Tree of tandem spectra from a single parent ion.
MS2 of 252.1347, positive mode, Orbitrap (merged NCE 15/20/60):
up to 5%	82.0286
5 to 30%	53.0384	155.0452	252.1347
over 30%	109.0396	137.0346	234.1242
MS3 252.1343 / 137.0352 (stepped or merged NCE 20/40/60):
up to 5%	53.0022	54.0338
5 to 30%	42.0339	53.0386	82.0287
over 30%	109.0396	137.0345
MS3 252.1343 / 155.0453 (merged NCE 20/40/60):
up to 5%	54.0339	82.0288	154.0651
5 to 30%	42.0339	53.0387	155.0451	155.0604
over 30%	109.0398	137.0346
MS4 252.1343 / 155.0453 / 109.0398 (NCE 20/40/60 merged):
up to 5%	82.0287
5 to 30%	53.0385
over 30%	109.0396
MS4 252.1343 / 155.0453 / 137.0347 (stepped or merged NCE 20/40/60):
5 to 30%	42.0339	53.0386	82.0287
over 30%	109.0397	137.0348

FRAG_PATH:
C12H18N3O3+, minus C6H13NO gives C6H5N2O2+
C12H18N3O3+, minus C6H11N gives C6H7N2O3+, minus CH2O2 gives C5H5N2O+
C12H18N3O3+, minus C6H11N gives C6H7N2O3+, minus H2O gives C6H5N2O2+
Precursor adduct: [M+H]+
Give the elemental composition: C12H17N3O3
Q: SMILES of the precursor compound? c1(C(=O)O)cnn(C)c1C(=O)N1CCC(C)CC1
